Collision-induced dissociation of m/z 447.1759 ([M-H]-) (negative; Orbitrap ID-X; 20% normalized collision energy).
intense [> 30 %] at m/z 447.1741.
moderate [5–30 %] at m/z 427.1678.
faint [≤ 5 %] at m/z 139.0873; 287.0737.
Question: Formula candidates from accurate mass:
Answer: C21H23F3N6O2 (-0.6 ppm), C12H30Cl2N10O4 (+0.7 ppm), C16H29N6O7P (-0.8 ppm), C26H28F4S (-3.6 ppm), C28H26F2O3 (-4.1 ppm); 104 CHNOPSFCl formulas within 5 ppm
Question: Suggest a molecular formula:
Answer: C21H23F3N6O2
Question: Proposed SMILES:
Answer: OC1CCC(Nc2ncc3nc(Nc4c(F)cc(F)cc4F)n(C4CCOC4)c3n2)CC1
Question: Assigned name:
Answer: Tanzisertib
